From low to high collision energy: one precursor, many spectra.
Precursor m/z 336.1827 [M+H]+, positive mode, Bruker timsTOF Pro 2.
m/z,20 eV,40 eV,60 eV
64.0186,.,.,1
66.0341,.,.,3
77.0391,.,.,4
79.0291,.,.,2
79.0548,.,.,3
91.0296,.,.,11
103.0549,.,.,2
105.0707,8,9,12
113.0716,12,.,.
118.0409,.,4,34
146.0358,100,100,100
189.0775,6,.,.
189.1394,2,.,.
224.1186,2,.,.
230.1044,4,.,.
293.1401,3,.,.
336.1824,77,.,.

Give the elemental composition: C19H21N5O
Any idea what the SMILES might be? Cc1cccc(CN2CCN(C(=O)c3cnn4cccnc34)CC2)c1
